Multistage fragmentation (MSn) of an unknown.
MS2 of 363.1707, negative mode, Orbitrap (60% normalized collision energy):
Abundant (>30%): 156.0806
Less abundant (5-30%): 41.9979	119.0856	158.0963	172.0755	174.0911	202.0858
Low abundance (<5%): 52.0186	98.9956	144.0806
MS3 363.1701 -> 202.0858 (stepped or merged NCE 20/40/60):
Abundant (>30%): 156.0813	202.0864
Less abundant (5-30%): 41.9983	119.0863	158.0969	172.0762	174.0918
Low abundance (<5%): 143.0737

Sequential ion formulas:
C22H23N2O3- -(C10H11NO)-> C12H12NO2-
ADDUCT: [M-H]-
FORMULA: C22H24N2O3
SMILES: COC(=O)C(Cc1c[nH]c2ccccc12)NC(=O)c1c(C)cc(C)cc1C
